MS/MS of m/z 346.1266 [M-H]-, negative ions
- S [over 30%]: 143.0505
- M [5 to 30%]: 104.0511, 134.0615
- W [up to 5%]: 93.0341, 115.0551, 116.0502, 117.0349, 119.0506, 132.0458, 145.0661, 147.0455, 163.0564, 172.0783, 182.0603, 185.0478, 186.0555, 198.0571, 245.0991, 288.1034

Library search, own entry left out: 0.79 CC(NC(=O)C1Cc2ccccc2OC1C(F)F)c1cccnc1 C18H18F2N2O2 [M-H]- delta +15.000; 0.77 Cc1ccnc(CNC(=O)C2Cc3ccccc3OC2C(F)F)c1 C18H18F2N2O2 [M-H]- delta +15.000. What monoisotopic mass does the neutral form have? 347.1333. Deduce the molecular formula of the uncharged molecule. C19H19F2NO3. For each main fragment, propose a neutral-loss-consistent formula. 185.0478 C11H7NO2-, 145.0661 C10H9O-, 143.0505 C10H7O-, 134.0615 C8H8NO-, 104.0511 C7H6N-. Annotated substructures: amide, alcohol, benzene ring. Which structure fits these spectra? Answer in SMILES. O=C(NCc1ccccc1CO)C1Cc2ccccc2OC1C(F)F. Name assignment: rac-(2R,3R)-2-(difluoromethyl)-N-{[2-(hydroxymethyl)phenyl]methyl}-3,4-dihydro-2H-1-benzopyran-3-carboxamide. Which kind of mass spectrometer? Bruker timsTOF Pro 2. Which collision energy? 40 eV. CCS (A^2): 180.2.
